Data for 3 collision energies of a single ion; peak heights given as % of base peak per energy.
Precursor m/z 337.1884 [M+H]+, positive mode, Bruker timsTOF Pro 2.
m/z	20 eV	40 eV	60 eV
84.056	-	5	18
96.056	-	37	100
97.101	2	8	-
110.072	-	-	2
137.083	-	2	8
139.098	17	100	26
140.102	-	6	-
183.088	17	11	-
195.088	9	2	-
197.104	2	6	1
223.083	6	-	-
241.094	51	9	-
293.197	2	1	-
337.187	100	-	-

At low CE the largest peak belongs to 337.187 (C16H25N4O4+); by high CE, 96.056 (C4H6N3+) is largest.
Question: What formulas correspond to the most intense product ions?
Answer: 241.094 C9H13N4O4+, 183.088 C7H11N4O2+, 139.098 C6H11N4+, 96.056 C4H6N3+, 84.056 C3H6N3+
Question: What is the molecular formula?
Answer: C16H24N4O4
Question: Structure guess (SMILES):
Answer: Cc1nnc2n1CC(C(=O)O)N(C(=O)COC1CCCCC1C)C2
